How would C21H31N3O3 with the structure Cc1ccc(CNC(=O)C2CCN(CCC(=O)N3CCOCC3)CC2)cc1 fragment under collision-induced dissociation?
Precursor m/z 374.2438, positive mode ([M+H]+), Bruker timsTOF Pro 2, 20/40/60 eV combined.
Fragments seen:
374.2448:86[C21H32N3O3+] 245.1654:100[C15H21N2O+] 126.0917:46[C7H12NO+] 105.0701:64[C8H9+] 96.0809:21[C6H10N+]
